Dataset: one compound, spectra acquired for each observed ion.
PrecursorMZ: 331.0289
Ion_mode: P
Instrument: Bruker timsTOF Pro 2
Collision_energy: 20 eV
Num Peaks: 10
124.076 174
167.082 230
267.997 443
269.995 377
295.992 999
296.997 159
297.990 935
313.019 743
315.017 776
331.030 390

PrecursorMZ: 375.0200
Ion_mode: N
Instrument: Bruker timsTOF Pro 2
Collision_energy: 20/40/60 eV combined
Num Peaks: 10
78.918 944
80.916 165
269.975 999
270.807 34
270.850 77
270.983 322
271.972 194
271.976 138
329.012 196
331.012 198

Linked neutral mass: 330.0216 from 331.0289 as [M+H]+, 330.0218 from 375.0200 as [M+HCOO]-
{"formula": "C12H15BrN2O4", "fragments": "from the [M+HCOO]- precursor, 329.012 C12H14BrN2O4-, 269.975 C10H9BrNO3-, 78.918 Br-", "smiles": "NC(=O)CC1(O)CCCN(C(=O)c2occc2Br)C1", "name": "2-[1-(3-bromofuran-2-carbonyl)-3-hydroxypiperidin-3-yl]acetamide"}
